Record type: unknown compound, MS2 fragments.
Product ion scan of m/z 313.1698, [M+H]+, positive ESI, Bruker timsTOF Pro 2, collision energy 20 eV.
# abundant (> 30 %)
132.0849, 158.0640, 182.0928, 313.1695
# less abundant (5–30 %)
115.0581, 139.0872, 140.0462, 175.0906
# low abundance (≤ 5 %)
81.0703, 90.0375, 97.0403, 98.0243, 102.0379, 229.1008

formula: C14H24N4O2S
groups: urea; thioether
smiles: CC1CN(C(=O)NCCc2nc(C(C)C)no2)CC(C)S1
